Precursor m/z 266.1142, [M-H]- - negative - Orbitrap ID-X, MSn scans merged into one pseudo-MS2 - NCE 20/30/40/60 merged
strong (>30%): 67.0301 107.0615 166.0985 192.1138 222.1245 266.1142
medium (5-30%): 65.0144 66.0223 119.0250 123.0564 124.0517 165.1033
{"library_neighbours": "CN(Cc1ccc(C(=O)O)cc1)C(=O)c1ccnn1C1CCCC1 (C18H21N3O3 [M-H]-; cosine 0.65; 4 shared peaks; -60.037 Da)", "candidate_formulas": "C10H19F2N3OS (-0.8 ppm), C12H17N3O4 (-1.6 ppm), C13H18FN3S (+3.5 ppm); 6 CHNOPSFCl formulas within 5 ppm", "formula": "C12H17N3O4", "fragments": "222.1245 C11H16N3O2-, 192.1138 C10H14N3O-, 166.0985 C8H12N3O-", "smiles": "CCCN(CC(=O)O)C(=O)c1cnc2n1CCOC2"}
